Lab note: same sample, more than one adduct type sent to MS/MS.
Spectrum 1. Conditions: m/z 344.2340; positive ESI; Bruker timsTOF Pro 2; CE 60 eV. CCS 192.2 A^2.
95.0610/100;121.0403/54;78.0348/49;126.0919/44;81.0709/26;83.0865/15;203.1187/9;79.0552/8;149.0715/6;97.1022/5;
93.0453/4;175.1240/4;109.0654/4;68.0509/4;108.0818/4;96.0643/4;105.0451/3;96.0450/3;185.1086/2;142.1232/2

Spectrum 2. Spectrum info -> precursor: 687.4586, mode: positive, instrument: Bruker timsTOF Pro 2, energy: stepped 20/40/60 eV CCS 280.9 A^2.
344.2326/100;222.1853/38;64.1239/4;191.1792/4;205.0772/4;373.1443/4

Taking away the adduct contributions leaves 343.2267 from 344.2340 as [M+H]+, 343.2257 from 687.4586 as [2M+H]+.
1. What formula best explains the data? C20H29N3O2
2. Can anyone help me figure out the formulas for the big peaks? from the [M+H]+ precursor, 126.0919 C7H12NO+; 121.0403 C6H5N2O+; 95.0610 C5H7N2+; 81.0709 C6H9+; 78.0348 C5H4N+
3. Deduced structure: O=C(CC1CCCCC1)NC1CCC(C(=O)Nc2cccnc2)CC1
